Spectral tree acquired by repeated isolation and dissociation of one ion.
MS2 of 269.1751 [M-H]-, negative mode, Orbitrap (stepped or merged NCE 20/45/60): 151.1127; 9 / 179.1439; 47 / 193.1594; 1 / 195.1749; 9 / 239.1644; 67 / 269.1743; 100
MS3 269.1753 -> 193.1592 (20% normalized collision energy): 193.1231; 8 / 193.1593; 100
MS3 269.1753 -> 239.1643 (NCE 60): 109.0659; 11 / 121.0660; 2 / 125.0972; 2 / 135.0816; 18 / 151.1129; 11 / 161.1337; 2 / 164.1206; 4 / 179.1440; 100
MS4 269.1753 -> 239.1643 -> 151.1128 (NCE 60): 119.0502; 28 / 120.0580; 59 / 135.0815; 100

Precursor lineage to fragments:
C15H25O4- -(C2H4O3)-> C13H21O-
C15H25O4- -(CH2O)-> C14H23O3- -(C4H8O2)-> C10H15O-
Neutral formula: C15H26O4. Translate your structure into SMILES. CC1CCC2C(C)(C)CC(C)(CO)C2(O)C1C(=O)O.
